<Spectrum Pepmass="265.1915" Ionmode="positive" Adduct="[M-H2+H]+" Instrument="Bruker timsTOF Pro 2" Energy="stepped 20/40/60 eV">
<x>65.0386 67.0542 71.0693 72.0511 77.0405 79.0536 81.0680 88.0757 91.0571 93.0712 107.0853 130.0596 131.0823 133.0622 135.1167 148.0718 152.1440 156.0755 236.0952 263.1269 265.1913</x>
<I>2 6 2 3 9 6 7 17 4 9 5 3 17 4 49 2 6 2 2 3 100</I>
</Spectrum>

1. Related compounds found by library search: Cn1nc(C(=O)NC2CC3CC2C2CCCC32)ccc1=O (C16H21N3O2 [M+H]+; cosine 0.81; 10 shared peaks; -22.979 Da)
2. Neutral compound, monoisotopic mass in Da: 266.1994
3. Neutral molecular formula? C15H26N2O2
4. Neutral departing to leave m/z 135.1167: C5H10N2O2
5. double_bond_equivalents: 4
6. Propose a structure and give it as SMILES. C1C(NC(=O)NC2CCOC2)CCC2CCCCC12
